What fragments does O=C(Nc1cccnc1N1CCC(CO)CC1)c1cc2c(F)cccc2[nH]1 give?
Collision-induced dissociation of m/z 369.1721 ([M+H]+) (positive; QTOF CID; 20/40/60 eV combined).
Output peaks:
93.0449; 15 = C5H5N2+
110.0716; 6
120.0559; 8 = C6H6N3+
122.0716; 46 = C6H8N3+
134.0715; 4 = C7H8N3+
136.0875; 29 = C7H10N3+
148.0874; 4 = C8H10N3+
162.0355; 6 = C9H5FNO+
162.1028; 6 = C9H12N3+
190.1344; 38 = C11H16N3+
208.1451; 15
369.1733; 100 = C20H22FN4O2+
